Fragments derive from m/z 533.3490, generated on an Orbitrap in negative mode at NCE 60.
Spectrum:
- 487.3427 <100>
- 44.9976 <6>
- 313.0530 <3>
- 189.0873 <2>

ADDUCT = [M+HCOO]-
FORMULA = C30H48O5
RDBE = 7
SMILES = CC1(C)CCC2(C(=O)O)CCC3(C)C(=CCC4C5(C)CC(O)C(O)C(C)(CO)C5CCC43C)C2C1
